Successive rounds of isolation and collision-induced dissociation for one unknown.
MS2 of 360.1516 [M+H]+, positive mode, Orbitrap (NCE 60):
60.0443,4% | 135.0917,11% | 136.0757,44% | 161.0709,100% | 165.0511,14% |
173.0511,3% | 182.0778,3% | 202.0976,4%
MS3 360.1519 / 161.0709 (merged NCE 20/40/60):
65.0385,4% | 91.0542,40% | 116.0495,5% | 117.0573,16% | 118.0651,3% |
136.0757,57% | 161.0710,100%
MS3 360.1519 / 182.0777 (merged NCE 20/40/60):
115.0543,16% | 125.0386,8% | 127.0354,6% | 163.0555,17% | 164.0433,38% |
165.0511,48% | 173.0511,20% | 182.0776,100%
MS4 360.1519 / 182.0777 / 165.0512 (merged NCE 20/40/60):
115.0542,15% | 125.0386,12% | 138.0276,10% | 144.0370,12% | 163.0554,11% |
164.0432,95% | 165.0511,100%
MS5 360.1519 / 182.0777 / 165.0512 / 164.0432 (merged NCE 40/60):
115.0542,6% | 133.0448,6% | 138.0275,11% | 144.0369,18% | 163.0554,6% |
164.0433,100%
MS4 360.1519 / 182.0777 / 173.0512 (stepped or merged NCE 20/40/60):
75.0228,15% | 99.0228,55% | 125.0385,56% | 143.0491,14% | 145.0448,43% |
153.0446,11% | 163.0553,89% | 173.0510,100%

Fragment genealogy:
C19H20F2N3O2+, minus C10H11F2NO gives C9H9N2O+
C19H20F2N3O2+, minus C9H10N2O2 gives C10H10F2N+, minus H3N gives C10H7F2+, minus H gives C10H6F2+
{"formula": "C19H19F2N3O2", "smiles": "c1cc(C2CC(O)CN2C(=O)Nc2ccc3c(n2)CCC3)cc(F)c1F"}
